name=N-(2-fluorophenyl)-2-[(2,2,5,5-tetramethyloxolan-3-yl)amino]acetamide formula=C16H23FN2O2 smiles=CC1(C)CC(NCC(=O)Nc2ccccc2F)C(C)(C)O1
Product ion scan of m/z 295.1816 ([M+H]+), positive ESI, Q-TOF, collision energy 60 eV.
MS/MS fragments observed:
strong (>30%): 124.056 [C7H7FN+] 77.039 [C6H5+]
medium (5-30%): 109.045 [C7H6F+] 110.040 [C6H5FN+] 112.056 [C6H7FN+] 72.081 [C4H10N+] 100.076 [C5H10NO+] 83.029 104.050 [C7H6N+] 82.066 [C5H8N+] 92.051 134.061 [C8H8NO+] 97.045 [C6H6F+] 70.066 [C4H8N+] 84.081 [C5H10N+] 90.034 [C6H4N+]
